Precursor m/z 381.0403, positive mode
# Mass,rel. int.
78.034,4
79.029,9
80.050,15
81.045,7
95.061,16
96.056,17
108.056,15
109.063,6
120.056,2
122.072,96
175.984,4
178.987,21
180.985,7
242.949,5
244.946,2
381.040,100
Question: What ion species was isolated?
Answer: [M+H]+
Question: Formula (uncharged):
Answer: C13H12ClF3N4O2S
Question: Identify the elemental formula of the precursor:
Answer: C13H13ClF3N4O2S+
Question: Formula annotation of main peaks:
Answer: 178.987 C7H3ClF3+; 122.072 C6H8N3+; 96.056 C4H6N3+
Question: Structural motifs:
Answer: sulfonamide, benzene ring, pyrimidine, trifluoromethyl, aryl chloride
Question: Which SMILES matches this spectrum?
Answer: O=S(=O)(NCCNc1ncccn1)c1ccc(Cl)cc1C(F)(F)F
Question: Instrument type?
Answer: Bruker timsTOF Pro 2
Question: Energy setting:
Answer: stepped 20/40/60 eV
Question: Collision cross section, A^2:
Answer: 174.2
